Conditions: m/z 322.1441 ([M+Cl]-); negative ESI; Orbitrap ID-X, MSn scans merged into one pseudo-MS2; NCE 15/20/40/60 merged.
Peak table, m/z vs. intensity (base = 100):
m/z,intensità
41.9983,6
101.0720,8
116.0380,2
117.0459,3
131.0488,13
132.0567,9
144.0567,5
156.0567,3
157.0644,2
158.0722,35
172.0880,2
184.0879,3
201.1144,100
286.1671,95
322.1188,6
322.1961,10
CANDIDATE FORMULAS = C15H21N5O (+0.3 ppm), C12H22FN5O2 (-3.7 ppm), C10H21F4N5 (+4.8 ppm), C14H25NO5 (+5.0 ppm); 6 CHNOPSFCl formulas within 5 ppm
FORMULA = C15H21N5O
FRAGMENTS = 286.1671 C15H20N5O-, 201.1144 C11H13N4-, 158.0722 C9H8N3-, 132.0567 C7H6N3-, 131.0488 C7H5N3-
DIAGNOSTIC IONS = 41.9983 = cyanate
RDBE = 8
SMILES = [nH]1cnc2c(N3CCN(C(=O)CN(C)C)CC3)cccc12
